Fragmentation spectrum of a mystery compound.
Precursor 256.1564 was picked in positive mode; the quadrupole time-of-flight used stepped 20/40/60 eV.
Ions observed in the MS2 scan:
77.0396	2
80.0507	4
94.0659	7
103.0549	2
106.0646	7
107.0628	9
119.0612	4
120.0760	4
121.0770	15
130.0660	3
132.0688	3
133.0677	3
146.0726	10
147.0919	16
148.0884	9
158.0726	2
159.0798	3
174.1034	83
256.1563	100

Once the [M+H]+ adduct is accounted for, M = 256.1564 - 1.0073 = 255.1491 Da.
9 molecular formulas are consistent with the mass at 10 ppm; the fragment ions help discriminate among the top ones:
C11H18FN5O -1.6 ppm, 43%
C14H17N5 +2.9 ppm, 88%
C8H19F2N5O2 -6.1 ppm, 23%
The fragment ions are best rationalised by C14H17N5 (delta +2.9 ppm, RDBE 9).
Formulas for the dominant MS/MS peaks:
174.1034 C10H12N3+, loss of C4H6N2
148.0884 C8H10N3+, loss of C6H8N2
147.0919 C9H11N2+, loss of C5H7N3
146.0726 C8H8N3+, loss of C6H10N2
121.0770 C7H9N2+, loss of C7H9N3
107.0628 C6H7N2+, loss of C8H11N3
106.0646 C7H8N+, loss of C7H10N4
Likely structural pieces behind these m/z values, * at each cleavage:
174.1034 *C1CN(c2ncnc3c2CCC3)C1
121.0770 *c1ncnc2c1CCC2
The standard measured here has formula C14H17N5 and structure C1CCc2ncnc(N3CC(n4cc(C)cn4)C3)c21.
